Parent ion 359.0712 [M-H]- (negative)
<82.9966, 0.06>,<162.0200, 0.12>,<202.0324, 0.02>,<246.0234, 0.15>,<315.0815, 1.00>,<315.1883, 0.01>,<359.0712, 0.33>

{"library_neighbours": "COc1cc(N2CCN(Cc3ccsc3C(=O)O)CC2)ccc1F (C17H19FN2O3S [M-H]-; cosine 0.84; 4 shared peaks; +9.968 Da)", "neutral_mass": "360.0780", "candidate_formulas": "C17H22ClFOS2 (0.0 ppm), C16H22FO2PS2 (+0.5 ppm), C17H16N2O5S (+1.3 ppm), C11H19Cl2FN4O4 (+4.8 ppm), C10H16F3N4O5P (-7.1 ppm); 137 CHNOPSFCl formulas within 10 ppm", "formula": "C17H16N2O5S", "fragments": "315.0815 C16H15N2O3S-, 82.9966 C4H3S-", "neutral_losses": "CO2 (carbon dioxide) to 315.0815", "smiles": "O=C(Nc1cccc(C(=O)N2CCOCC2C(=O)O)c1)c1cccs1", "instrument": "Bruker timsTOF Pro 2", "collision_energy": "20 eV", "ccs": "182.6"}
